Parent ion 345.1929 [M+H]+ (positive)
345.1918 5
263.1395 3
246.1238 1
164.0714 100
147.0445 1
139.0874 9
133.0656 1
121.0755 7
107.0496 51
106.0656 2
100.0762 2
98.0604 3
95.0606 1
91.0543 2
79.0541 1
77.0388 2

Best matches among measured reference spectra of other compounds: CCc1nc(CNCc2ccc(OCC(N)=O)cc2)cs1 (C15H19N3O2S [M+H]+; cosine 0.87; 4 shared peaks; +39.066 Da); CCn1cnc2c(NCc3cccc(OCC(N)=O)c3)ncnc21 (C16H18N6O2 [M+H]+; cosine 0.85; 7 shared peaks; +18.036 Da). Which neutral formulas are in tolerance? C13H27F3N4OS (-0.4 ppm), C18H24N4O3 (+2.3 ppm), C10H28N6O5S (+4.2 ppm), C14H30ClFN2O4 (-6.4 ppm), C15H30F2O4S (+6.8 ppm); 41 CHNOPSFCl formulas within 10 ppm. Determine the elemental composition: C18H24N4O3. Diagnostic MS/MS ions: 100.0762 = methylene-morpholinium, 77.0388 = phenyl. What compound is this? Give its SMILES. Cc1cnn(CC2CN(Cc3cccc(OCC(N)=O)c3)CCO2)c1. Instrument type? Bruker timsTOF Pro 2. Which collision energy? 40 eV. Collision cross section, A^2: 177.4.
